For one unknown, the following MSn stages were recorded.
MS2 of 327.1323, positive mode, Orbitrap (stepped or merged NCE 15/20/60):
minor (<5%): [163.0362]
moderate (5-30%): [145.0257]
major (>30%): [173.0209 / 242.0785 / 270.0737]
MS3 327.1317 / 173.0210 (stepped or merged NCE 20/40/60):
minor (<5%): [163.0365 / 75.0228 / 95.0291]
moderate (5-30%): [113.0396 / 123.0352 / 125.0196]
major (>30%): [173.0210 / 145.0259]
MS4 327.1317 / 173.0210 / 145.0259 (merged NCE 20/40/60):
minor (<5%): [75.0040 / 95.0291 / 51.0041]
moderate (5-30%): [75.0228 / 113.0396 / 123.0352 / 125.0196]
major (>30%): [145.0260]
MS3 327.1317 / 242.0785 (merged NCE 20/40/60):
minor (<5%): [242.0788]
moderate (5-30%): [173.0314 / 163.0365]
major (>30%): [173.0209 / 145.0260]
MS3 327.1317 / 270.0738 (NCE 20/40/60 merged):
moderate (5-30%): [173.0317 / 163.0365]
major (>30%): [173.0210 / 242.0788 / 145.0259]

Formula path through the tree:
C16H18F3N2O2+, minus C8H14N2O gives C8H4F3O+, minus CO gives C7H4F3+
C16H18F3N2O2+, minus C4H7NO gives C12H11F3NO+
C16H18F3N2O2+, minus C3H7N gives C13H11F3NO2+
How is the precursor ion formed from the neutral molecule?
[M+H]+
Which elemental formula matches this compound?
C16H17F3N2O2
Which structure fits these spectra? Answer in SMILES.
O=C(NC1CC1)C1CCCN1C(=O)c1cccc(C(F)(F)F)c1
